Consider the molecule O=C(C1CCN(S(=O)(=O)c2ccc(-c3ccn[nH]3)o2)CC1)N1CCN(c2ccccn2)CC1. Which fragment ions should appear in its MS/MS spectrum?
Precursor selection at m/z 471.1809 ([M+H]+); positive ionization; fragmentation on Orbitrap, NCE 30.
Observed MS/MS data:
337.1324:999 164.1180:348 308.0696:209 471.1798:193 257.1758:184 147.0914:173 280.0750:168 82.0649:110 226.0279:65 226.0644:61 273.1710:49 162.1025:45 197.0014:39 407.2182:36 216.1131:36 244.1077:33
